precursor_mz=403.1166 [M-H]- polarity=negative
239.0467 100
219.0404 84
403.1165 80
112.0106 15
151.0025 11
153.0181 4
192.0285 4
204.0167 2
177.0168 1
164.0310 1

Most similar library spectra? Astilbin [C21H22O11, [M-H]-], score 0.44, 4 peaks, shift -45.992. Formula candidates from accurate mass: C18H18F2N6OS (+2.0 ppm), C18H23F2O6P (+9.5 ppm), C19H21ClF4N2O (-9.8 ppm); 184 CHNOPSFCl formulas within 10 ppm. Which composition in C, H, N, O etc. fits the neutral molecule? C18H18F2N6OS. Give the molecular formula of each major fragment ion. 239.0467 C11H9F2N2S-, 192.0285 C10H7FNS-, 112.0106 C4H4N2S-. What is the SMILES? Cc1nc(NC(=O)NCc2nnc3n2CCC3)sc1Cc1ccc(F)cc1F. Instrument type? Bruker timsTOF Pro 2. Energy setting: stepped 20/40/60 eV. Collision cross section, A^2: 199.3.
